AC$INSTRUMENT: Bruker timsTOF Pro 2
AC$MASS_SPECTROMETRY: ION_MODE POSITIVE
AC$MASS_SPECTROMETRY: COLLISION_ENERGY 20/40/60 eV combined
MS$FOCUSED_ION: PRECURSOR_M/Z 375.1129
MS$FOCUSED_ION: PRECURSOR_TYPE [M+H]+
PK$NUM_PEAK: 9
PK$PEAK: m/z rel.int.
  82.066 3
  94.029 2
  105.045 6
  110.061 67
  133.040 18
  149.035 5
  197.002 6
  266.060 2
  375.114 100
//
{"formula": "C17H18N4O4S", "precursor_ion": "C17H19N4O4S+", "groups": "sulfonamide, benzene ring, pyridine, pyrrolidine, imidazole", "smiles": "Cc1ccc(OC2CCN(S(=O)(=O)c3ccc4[nH]c(=O)[nH]c4c3)C2)cn1", "name": "5-({3-[(6-methylpyridin-3-yl)oxy]pyrrolidin-1-yl}sulfonyl)-2,3-dihydro-1H-1,3-benzodiazol-2-one"}
